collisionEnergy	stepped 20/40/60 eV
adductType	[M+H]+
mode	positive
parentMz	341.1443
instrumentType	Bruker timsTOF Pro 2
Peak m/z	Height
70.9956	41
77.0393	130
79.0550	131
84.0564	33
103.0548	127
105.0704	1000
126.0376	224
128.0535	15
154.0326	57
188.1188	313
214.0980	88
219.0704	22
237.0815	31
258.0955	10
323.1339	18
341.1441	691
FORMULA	C18H20N4OS
GROUPS	amide, benzene ring, pyrazole, thiazole
NAME	2-(2-ethyl-1,3-thiazol-4-yl)-N-[1-(2-phenylethyl)-1H-pyrazol-5-yl]acetamide
SMILES	CCc1nc(CC(=O)Nc2ccnn2CCc2ccccc2)cs1
